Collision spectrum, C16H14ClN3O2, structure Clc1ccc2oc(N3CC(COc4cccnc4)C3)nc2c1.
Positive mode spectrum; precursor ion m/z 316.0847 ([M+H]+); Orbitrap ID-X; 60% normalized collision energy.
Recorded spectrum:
DOMINANT	181.0164 / 133.0521 / 96.0442
INTERMEDIATE	148.0756 / 146.0599 / 108.0806 / 68.0493 / 154.0053 / 136.0756 / 78.0336 / 120.0806 / 80.0493
